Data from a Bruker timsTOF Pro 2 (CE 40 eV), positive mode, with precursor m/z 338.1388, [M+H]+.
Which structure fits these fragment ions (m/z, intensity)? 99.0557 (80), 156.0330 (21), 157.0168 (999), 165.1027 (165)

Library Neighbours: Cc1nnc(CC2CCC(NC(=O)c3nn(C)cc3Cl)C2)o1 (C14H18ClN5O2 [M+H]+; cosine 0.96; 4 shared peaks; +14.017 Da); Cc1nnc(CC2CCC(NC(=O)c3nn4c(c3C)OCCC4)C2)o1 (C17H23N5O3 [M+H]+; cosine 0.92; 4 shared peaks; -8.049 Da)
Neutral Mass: 337.1306
Candidate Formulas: C14H25Cl2N3O2 (-2.5 ppm), C15H20ClN5O2 (+2.9 ppm), C10H20FN7O3S (-5.1 ppm), C10H17F6N5O (-6.5 ppm), C12H24ClN5O2S (-7.1 ppm); 57 CHNOPSFCl formulas within 10 ppm
Formula: C15H20ClN5O2
Fragments: 165.1027 C9H13N2O+; 157.0168 C6H6ClN2O+; 99.0557 C4H7N2O+
Smiles: Cc1nnc(CC2CCC(NC(=O)c3nn(C)c(C)c3Cl)C2)o1
